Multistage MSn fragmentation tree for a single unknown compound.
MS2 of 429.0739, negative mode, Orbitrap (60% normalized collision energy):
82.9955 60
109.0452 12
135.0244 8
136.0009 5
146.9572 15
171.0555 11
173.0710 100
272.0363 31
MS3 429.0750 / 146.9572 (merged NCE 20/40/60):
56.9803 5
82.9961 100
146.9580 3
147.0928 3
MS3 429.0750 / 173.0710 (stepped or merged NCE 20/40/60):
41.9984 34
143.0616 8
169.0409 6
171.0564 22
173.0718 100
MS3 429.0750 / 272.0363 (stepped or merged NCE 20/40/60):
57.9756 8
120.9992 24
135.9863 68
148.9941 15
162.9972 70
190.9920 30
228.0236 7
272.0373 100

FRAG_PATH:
C21H18FN2O3S2-, minus C17H15FN2O gives C4H3O2S2-
C21H18FN2O3S2-, minus C11H9FO2S2 gives C10H9N2O-
ADDUCT	[M-H]-
FORMULA	C21H19FN2O3S2
SMILES	O=C(Cc1ccc(F)cc1)Nc1ccc2c(c1)N(S(=O)(=O)c1cccs1)CCC2
